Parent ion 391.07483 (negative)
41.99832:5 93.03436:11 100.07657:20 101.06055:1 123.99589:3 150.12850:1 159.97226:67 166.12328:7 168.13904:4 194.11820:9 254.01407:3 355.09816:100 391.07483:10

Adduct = [M+Cl]-
Candidate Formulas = C17H22Cl2N2O2 (-1.1 ppm), C13H25O7PS (-1.2 ppm), C10H22Cl2N8S (-3.1 ppm), C13H14F6N4O (-4.9 ppm); 55 CHNOPSFCl formulas within 5 ppm
Formula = C17H22Cl2N2O2
Fragments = 355.09816 C17H21Cl2N2O2-, 194.11820 C11H16NO2-, 168.13904 C10H18NO-, 166.12328 C10H16NO-, 159.97226 C6H4Cl2N-, 100.07657 C5H10NO-, 93.03436 C6H5O-, 41.99832 CNO-
Name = N-(3,4-dichlorophenyl)-1-(2,2-dimethylpropanoyl)piperidine-4-carboxamide
Smiles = CC(C)(C)C(=O)N1CCC(C(=O)Nc2ccc(Cl)c(Cl)c2)CC1
Instrument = Orbitrap ID-X, MSn scans merged into one pseudo-MS2
Collision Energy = merged NCE 15/20/40/60
